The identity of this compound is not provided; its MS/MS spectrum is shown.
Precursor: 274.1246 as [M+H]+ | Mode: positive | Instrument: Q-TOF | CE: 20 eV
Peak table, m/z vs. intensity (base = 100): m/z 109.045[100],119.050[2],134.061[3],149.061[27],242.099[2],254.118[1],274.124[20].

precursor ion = C16H17FNO2+
fragments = 149.061 C9H9O2+, 134.061 C8H8NO+, 109.045 C7H6F+
diagnostic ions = 109.045 = fluorobenzyl
formula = C16H16FNO2
smiles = COCc1cccc(C(=O)NCc2ccc(F)cc2)c1
